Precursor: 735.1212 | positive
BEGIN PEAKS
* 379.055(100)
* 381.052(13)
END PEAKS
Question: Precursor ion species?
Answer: [2M+Na]+
Question: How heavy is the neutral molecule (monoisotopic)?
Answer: 356.0653
Question: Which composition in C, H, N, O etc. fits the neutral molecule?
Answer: C18H16N2O2S2
Question: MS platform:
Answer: Bruker timsTOF Pro 2
Question: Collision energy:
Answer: 20/40/60 eV combined
Question: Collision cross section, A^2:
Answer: 257.6
